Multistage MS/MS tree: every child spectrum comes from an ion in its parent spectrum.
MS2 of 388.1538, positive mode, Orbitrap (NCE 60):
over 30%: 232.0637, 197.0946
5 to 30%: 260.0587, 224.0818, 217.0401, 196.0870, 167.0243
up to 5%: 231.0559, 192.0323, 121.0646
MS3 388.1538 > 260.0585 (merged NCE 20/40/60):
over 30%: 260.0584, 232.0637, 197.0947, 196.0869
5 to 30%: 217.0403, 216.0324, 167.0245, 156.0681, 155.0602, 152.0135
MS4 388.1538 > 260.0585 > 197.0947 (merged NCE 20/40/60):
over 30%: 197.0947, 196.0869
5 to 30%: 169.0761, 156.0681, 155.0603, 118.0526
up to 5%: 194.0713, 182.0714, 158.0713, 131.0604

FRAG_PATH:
C19H23ClN5O2+ -(C6H12N2O)-> C13H11ClN3O+ -(CClO)-> C12H11N3+
1. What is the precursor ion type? [M+H]+
2. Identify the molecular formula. C19H22ClN5O2
3. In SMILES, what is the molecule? Cc1cc(C)nc(Nc2ccc(Cl)c(C(=O)N(C)C3CCN(C)C3=O)c2)n1
